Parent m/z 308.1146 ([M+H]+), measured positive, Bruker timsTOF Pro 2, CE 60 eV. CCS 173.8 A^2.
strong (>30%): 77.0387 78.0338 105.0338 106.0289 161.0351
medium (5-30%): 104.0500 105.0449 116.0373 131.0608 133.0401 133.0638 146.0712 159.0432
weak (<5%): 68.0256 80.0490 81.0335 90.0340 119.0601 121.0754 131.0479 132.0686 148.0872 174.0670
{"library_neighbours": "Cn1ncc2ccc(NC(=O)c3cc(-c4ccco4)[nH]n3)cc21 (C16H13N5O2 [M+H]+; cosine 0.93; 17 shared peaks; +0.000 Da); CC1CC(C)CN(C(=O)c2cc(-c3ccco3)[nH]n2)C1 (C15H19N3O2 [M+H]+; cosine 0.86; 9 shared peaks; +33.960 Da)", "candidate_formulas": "C16H13N5O2 (+1.3 ppm), C12H21NO6S (-5.3 ppm), C13H17N5O2S (-9.7 ppm), C7H20F2N5O2PS (+9.7 ppm); 40 CHNOPSFCl formulas within 10 ppm", "formula": "C16H13N5O2", "diagnostic_ions": "77.0387 = phenyl", "smiles": "Cn1ncc2c(NC(=O)c3cc(-c4ccco4)[nH]n3)cccc21"}
